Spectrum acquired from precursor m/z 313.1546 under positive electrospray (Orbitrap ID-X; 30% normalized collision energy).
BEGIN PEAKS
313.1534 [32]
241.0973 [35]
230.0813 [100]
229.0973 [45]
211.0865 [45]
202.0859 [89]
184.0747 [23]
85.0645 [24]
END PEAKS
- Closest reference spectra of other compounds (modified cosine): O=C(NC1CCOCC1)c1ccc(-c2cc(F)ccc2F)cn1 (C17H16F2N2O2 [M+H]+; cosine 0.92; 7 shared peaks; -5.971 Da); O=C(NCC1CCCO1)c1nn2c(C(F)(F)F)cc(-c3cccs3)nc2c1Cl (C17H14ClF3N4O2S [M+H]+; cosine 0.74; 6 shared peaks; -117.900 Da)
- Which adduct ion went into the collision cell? [M+H]+
- Formulas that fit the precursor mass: C18H20N2O3 (-0.2 ppm), C15H21FN2O4 (-3.9 ppm), C11H17FN8O2 (+4.7 ppm); 18 CHNOPSFCl formulas within 5 ppm
- What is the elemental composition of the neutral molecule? C18H20N2O3
- Assign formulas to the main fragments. 241.0973 C14H13N2O2+; 229.0973 C13H13N2O2+; 211.0865 C13H11N2O+
- Can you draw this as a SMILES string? COc1ccccc1-c1ccc(C(=O)NC2CCOCC2)nc1
